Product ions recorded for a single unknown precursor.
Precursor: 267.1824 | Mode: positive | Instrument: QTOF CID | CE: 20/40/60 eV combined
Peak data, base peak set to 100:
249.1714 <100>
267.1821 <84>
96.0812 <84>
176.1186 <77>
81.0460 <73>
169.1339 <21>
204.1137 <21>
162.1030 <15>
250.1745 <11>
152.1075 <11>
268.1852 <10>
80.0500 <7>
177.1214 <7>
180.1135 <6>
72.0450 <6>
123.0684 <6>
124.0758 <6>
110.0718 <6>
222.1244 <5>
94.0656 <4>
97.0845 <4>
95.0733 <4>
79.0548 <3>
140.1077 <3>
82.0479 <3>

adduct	[M+H]+
neutral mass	266.1743
precursor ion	C13H23N4O2+
fragments	249.1714 C13H21N4O+, 176.1186 C10H14N3+, 96.0812 C6H10N+
neutral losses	H2O (water) to 249.1714
formula	C13H22N4O2
rdbe	5
groups	amide, alcohol, tertiary amine, piperidine, pyrazole
smiles	CN(C)C(=O)CC1(O)CCCN(Cc2cc[nH]n2)C1
name	2-{3-hydroxy-1-[(1H-pyrazol-3-yl)methyl]piperidin-3-yl}-N,N-dimethylacetamide
